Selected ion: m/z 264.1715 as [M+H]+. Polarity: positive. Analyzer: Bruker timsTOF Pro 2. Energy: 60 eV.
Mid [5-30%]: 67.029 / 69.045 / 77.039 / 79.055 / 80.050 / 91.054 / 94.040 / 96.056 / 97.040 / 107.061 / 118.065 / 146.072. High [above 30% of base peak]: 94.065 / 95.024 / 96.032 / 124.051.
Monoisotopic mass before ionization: 263.1634
Proposed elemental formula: C14H21N3O2
Structural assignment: CC(C)COc1cncc(N2CC(O)C3(CC3)C2)n1
